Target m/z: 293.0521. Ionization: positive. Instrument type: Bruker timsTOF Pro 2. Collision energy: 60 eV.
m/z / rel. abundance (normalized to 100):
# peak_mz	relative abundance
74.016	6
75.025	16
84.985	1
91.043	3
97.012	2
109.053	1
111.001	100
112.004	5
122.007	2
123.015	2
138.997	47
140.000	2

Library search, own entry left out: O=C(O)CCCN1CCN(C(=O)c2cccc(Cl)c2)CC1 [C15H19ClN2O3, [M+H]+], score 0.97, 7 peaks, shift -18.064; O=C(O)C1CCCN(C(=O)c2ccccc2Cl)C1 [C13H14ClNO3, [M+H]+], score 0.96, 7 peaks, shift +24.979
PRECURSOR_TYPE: [M+H]+
Exact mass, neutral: 292.0437
What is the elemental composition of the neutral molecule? C14H13ClN2OS
Key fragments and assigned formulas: 75.025 C6H3+, 74.016 C6H2+
IHD? 9
Functional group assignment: amide, thioether, benzene ring, pyridine, aryl chloride
In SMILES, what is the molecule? CSCc1ccnc(NC(=O)c2ccccc2Cl)c1
What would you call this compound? 2-chloro-N-{4-[(methylsulfanyl)methyl]pyridin-2-yl}benzamide
